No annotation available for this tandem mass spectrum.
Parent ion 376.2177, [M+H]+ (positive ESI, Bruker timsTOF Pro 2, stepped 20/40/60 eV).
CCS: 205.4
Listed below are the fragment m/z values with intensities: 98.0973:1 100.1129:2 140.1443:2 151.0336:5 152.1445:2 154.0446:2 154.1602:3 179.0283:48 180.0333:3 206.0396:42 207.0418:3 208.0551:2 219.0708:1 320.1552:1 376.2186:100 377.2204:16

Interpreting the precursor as [M+H]+ gives M = 376.2177 - 1.0073, i.e. 375.2104 Da.
10 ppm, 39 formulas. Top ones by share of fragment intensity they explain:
C13H28F3N5O4 +2.9 ppm, 76%
C19H29N5OS +3.0 ppm, 83%
C18H31ClFN3O2 +4.1 ppm, 82%
C17H31FN3O3P +4.6 ppm, 78%
The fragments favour C19H29N5OS (+3.0 ppm; RDBE 8).
Assigned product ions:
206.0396 C9H8N3OS+, loss of C10H22N2
154.1602 C10H20N+, loss of C9H10N4OS
Possible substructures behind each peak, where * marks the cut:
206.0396 *C(=O)c1cnn(-c2nc(CC)cs2)c1
154.1602 *CC1CCCN(CC(C)C)C1
ID: CCc1csc(-n2cc(C(=O)NCC3CCCN(CC(C)C)C3)cn2)n1  FORMULA: C19H29N5OS
